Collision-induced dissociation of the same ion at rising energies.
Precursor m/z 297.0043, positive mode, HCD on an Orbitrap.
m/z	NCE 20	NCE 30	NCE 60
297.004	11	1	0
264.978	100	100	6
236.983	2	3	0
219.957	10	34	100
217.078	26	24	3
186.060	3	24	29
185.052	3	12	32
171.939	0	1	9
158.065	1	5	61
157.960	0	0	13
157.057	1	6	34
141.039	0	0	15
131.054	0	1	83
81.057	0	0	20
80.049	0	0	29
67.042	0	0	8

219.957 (C7H5BrF2N+) becomes the base peak at high energy, while 264.978 (C8H8BrF2N2O+) holds that role at low energy.
Adduct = [M+H]+
Fragments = 264.978 C8H8BrF2N2O+, 219.957 C7H5BrF2N+, 217.078 C9H11F2N2O2+, 186.060 C8H8F2N2O+, 185.052 C8H7F2N2O+, 158.065 C7H8F2N2+, 157.960 C5H5BrN+, 157.057 C7H7F2N2+
Formula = C9H11BrF2N2O2
Smiles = COC(=O)c1cc(Br)cn1CC(F)(F)CN
